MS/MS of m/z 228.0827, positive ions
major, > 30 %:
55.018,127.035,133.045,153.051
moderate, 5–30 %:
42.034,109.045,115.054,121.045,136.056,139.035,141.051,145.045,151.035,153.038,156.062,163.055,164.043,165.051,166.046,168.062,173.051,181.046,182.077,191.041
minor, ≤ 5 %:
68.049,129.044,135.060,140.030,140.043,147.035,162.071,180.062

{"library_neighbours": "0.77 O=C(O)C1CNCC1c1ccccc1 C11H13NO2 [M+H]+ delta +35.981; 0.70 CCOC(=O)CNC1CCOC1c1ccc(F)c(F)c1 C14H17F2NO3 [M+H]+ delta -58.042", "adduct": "[M+H]+", "candidate_formulas": "C11H11F2NO2 (-1.6 ppm), C8H18ClNO2S (+3.3 ppm), C14H10FNO (+3.4 ppm), C6H17N3O2S2 (-3.5 ppm), C7H18NO3PS (+4.1 ppm); 6 CHNOPSFCl formulas within 5 ppm", "formula": "C11H11F2NO2", "smiles": "O=C(O)C1CNCC1c1ccc(F)cc1F", "name": "(3S,4R)-4-(2,4-DIFLUOROPHENYL)PYRROLIDINE-3-CARBOXYLIC ACID", "instrument": "Orbitrap ID-X", "collision_energy": "60% (normalized)"}
